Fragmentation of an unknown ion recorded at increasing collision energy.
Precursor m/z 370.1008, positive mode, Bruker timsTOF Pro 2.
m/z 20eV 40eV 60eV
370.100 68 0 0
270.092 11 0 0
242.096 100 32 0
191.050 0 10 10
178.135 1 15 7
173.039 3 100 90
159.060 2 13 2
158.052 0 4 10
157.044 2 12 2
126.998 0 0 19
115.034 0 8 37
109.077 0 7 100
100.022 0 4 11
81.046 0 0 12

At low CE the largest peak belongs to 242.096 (C10H16N3O2S+); by high CE, 109.077 (C6H9N2+) is largest.
adduct	[M+H]+
fragments	270.092 C11H16N3O3S+; 242.096 C10H16N3O2S+; 157.044 C6H9N2OS+; 126.998 C4H3N2OS+; 115.034 C4H7N2S+; 109.077 C6H9N2+; 81.046 C4H5N2+
formula	C14H19N5O3S2
smiles	C(=O)(Nc1nccs1)C1CCCN1S(=O)(=O)c1cn(CC)c(C)n1
